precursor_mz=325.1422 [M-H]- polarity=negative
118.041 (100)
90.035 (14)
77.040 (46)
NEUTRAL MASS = 326.1491
FORMULA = C16H18N6O2
FRAGMENTS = 118.041 C6H4N3-; 90.035 C6H4N-
GROUPS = amide; benzene ring; pyrazole
SMILES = Cn1nccc1C1OCCC1NC(=O)Cn1nnc2ccccc21
INSTRUMENT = Bruker timsTOF Pro 2
COLLISION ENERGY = 60 eV
CCS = 175.7
